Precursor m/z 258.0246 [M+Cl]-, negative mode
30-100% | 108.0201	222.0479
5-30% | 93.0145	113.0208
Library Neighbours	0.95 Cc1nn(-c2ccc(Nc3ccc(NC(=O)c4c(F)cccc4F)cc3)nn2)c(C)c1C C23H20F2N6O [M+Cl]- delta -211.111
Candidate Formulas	C10H7F2N3O (-2.3 ppm), C7H14ClN3OS (+2.6 ppm), C13H6FN3 (+2.8 ppm), C6H14N3O2PS (+3.4 ppm), C5H13N5OS2 (-4.3 ppm)
Formula	C10H7F2N3O
Fragments	222.0479 C10H6F2N3O-; 113.0208 C6H3F2-; 108.0201 C4H2N3O-; 93.0145 C6H2F-
Neutral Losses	ClH (hydrogen chloride) to 222.0479
Smiles	O=C(Nc1ccn[nH]1)c1c(F)cccc1F
Name	CRAC intermediate 1
Instrument	Orbitrap ID-X, MSn scans merged into one pseudo-MS2
Collision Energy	NCE 15/20/40/60 merged
